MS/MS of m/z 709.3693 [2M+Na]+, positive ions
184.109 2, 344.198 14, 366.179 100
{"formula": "C19H25N3O3", "name": "3-(3,5-dimethylphenyl)-1-[(2R,3S)-2-methyl-3-(3-methyl-1,2,4-oxadiazol-5-yl)morpholin-4-yl]propan-1-one", "smiles": "Cc1cc(C)cc(CCC(=O)N2CCOC(C)C2c2nc(C)no2)c1", "instrument": "Bruker timsTOF Pro 2", "collision_energy": "20/40/60 eV combined", "ccs": "250.3"}
